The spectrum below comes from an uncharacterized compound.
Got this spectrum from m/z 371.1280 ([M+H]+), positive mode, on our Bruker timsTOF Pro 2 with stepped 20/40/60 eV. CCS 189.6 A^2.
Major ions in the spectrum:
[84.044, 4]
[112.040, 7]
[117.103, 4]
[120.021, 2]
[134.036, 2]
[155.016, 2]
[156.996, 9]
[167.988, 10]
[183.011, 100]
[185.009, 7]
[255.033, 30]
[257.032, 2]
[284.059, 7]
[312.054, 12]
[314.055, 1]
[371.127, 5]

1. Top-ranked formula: C16H22N2O6S
2. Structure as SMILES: CC(C)NC(=O)CNC(=O)CCS(=O)(=O)c1ccc2c(c1)OCCO2
3. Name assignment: 3-(2,3-dihydro-1,4-benzodioxine-6-sulfonyl)-N-{[(propan-2-yl)carbamoyl]methyl}propanamide
